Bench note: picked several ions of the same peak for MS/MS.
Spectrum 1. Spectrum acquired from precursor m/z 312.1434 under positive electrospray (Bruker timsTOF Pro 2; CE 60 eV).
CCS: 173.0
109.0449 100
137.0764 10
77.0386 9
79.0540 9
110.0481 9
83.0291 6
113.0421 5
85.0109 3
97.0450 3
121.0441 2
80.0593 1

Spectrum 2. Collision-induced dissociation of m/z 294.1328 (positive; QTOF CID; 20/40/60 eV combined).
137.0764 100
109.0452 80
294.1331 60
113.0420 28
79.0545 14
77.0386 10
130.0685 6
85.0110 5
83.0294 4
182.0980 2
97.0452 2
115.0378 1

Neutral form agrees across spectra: 311.1361 from 312.1434 as [M+H]+, 311.1361 from 294.1328 as [M+H-H2O]+.
What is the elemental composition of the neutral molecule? C16H22FNO2S. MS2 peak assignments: from the [M+H]+ precursor, 137.0764 C9H10F+, 113.0421 C6H9S+, 109.0449 C7H6F+, 79.0540 C6H7+, 77.0386 C6H5+. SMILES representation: CC(C)(C(=O)NCC1(O)CCSCC1)c1cccc(F)c1.
